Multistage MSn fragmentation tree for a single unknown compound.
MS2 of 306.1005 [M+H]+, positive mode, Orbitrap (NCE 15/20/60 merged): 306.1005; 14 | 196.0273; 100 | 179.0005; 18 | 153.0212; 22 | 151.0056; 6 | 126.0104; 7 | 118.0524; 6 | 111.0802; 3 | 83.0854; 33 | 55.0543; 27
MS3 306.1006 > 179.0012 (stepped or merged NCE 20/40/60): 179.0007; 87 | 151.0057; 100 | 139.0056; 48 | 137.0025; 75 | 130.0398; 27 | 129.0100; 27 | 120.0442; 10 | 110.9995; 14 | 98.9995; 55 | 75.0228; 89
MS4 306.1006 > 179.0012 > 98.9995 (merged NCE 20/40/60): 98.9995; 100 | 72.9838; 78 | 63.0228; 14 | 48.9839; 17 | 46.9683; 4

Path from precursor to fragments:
C15H17ClN3O2+ -(C7H13NO)-> C8H4ClN2O+
{"formula": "C15H16ClN3O2", "smiles": "O=C(Nc1nnc(-c2ccccc2Cl)o1)C1CCCCC1"}
